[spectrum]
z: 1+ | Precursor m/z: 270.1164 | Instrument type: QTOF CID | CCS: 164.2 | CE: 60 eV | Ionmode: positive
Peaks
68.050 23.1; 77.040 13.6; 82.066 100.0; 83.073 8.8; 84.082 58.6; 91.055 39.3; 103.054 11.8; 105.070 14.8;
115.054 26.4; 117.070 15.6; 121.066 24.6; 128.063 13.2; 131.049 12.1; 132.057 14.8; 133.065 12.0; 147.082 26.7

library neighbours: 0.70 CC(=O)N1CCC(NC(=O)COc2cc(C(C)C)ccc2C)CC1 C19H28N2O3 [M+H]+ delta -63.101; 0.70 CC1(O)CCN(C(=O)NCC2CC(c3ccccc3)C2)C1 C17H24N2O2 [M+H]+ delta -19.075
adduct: [M+H]+
formula: C13H19NO3S
fragments: 147.082 C10H11O+; 115.054 C9H7+; 91.055 C7H7+; 84.082 C5H10N+; 82.066 C5H8N+
smiles: COc1ccc(C2CCN(S(C)(=O)=O)CC2)cc1
